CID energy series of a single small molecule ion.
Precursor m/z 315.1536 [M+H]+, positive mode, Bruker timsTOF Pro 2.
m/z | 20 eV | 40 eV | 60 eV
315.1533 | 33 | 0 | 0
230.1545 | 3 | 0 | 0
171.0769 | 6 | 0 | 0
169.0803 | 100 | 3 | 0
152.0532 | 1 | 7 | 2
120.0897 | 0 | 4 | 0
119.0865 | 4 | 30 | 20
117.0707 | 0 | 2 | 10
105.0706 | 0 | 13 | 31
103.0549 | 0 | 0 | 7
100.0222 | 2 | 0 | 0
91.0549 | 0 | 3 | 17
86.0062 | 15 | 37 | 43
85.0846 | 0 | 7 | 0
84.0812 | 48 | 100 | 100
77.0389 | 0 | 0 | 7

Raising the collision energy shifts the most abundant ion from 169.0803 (C8H13N2S+) to 84.0812 (C5H10N+).
formula: C18H22N2OS
smiles: Cc1cccc(CCC(=O)N2CCCCC2c2nccs2)c1
name: 3-(3-methylphenyl)-1-[2-(1,3-thiazol-2-yl)piperidin-1-yl]propan-1-one
